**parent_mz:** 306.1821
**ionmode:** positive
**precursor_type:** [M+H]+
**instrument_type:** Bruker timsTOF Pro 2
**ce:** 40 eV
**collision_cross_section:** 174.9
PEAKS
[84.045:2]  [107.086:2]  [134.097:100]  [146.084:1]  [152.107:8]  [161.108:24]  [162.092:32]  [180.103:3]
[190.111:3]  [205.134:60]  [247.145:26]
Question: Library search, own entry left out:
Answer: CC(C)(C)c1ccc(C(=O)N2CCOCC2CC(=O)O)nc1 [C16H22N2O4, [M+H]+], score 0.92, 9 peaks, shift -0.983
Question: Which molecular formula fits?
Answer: C16H23N3O3
Question: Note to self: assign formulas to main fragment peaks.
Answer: 247.145 C14H19N2O2+; 205.134 C12H17N2O+; 162.092 C10H12NO+; 161.108 C10H13N2+; 134.097 C9H12N+
Question: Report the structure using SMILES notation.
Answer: c1cc(C(=O)N2CCOCC2CC(N)=O)ncc1C(C)(C)C
Question: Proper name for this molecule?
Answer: 2-[4-(5-tert-butylpyridine-2-carbonyl)morpholin-3-yl]acetamide
